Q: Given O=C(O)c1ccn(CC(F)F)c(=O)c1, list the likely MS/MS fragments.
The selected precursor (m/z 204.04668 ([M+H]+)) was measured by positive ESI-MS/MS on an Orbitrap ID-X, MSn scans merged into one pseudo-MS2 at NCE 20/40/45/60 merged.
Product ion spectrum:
65.03848 11;
66.03366 15;
80.04922 5;
108.04417 5;
110.06001 10;
114.03480 7;
118.02872 8;
120.04432 11;
140.03408 51;
164.03410 67;
184.04043 47;
204.04653 100
